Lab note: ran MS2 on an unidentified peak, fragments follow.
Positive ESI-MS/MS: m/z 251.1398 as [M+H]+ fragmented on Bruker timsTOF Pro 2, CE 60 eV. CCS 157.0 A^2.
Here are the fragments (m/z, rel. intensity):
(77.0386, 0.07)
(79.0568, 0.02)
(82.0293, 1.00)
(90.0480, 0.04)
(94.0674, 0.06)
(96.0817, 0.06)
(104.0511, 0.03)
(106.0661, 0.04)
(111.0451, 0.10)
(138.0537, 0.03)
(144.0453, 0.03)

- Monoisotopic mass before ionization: 250.1317
- Molecular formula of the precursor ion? C13H19N2O3+
- Main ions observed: 111.0451 C6H7O2+; 96.0817 C6H10N+; 94.0674 C6H8N+; 82.0293 C4H4NO+; 77.0386 C6H5+
- Looking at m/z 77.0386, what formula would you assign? C6H5+
- Mass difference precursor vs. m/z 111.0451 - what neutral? C7H12N2O
- Molecular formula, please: C13H18N2O3
- Unsaturation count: 6
- Does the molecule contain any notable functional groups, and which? amide; alcohol; pyrrolidine
- Which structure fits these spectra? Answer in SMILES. CCc1onc(C)c1C(=O)N1CC(O)C2(CC2)C1
